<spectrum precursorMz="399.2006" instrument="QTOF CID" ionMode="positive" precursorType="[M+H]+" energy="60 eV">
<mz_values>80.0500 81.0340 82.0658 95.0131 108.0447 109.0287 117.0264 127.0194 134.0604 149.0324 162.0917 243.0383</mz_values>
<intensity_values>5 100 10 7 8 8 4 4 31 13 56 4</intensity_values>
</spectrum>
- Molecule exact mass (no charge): 398.1930
- Determine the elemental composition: C19H25F3N4O2
- What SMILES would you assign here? CCN(CC)Cc1ccc(C(=O)N2CCCC(n3ccc(C(F)(F)F)n3)C2)o1
